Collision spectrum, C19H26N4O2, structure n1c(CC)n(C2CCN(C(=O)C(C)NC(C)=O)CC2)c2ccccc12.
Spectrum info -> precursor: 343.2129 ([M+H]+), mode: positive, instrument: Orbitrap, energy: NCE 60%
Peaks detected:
S > 30 % at m/z 84.0804 [C5H10N+]	147.0912 [C9H11N2+]	44.0493 [C2H6N+]	56.0492 [C3H6N+]	55.0540 [C4H7+].
M 5–30 % at m/z 105.0694	86.0596 [C4H8NO+]	132.0678 [C8H8N2+]	42.0336 [C2H4N+]	150.1021.
W ≤ 5 % at m/z 67.0538 [C5H7+]	79.0537	119.0599 [C7H7N2+]	195.1479	152.1067	82.0650 [C5H8N+].
